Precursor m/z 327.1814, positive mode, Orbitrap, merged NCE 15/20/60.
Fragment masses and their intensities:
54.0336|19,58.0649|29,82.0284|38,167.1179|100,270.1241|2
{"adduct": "[M+H]+", "precursor_ion": "C18H23N4O2+", "formula": "C18H22N4O2", "rdbe": "10", "groups": "tertiary amine, benzene ring", "smiles": "CCc1nocc1CN(C)C(C)c1nnc(-c2cccc(C)c2)o1"}
